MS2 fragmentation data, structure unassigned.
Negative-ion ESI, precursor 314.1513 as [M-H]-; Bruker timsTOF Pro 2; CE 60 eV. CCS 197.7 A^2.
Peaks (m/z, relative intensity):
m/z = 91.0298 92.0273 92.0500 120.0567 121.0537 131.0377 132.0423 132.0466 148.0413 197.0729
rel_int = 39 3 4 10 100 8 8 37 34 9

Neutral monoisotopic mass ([M-H]-): 314.1513 + 1.0073 = 315.1586 Da
10 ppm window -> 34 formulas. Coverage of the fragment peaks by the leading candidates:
C17H21N3O3 +0.9 ppm, 98%
C14H22FN3O4 -2.7 ppm, 95%
C11H22N7O2P +4.2 ppm, 95%
C10H18FN9O2 +5.8 ppm, 97%
C14H25N3O3S -9.8 ppm, 95%
In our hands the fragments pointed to C17H21N3O3: +0.9 ppm, RDBE 9.
Fragment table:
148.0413 C8H6NO2-, loss of C9H14N2O
132.0466 C8H6NO-, loss of C9H14N2O2
121.0537 C7H7NO-, loss of C10H13N2O2
120.0567 C6H6N3-, loss of C11H14O3
91.0298 C5H3N2-, loss of C12H17NO3
Putative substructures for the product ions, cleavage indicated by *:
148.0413 *Oc1ccc(NC(*)=O)cc1C
132.0466 *C(=O)Nc1ccc(*)c(C)c1
121.0537 *Nc1ccc(O*)c(C)c1
Everything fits Cc1cc(NC(=O)c2[nH]nc3c2CCCC3)ccc1OCCO, a C17H21N3O3 molecule.
